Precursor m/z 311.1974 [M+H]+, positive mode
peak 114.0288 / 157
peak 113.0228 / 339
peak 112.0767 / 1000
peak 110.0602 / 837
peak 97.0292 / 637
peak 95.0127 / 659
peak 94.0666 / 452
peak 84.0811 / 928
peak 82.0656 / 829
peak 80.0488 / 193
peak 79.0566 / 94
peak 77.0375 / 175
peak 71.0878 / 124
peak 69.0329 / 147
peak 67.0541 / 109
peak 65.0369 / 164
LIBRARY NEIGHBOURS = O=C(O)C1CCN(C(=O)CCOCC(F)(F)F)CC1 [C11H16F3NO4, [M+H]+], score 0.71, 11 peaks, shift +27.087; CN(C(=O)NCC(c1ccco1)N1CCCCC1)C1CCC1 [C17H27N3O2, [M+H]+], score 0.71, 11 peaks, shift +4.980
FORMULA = C16H26N2O4
RDBE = 5
SMILES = CC(C)C(C)NC(=O)C1CCN(C(=O)C2(C(=O)O)CC2)CC1
NAME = 1-{4-[(3-methylbutan-2-yl)carbamoyl]piperidine-1-carbonyl}cyclopropane-1-carboxylic acid
INSTRUMENT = Bruker timsTOF Pro 2
COLLISION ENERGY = 60 eV
CCS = 174.1
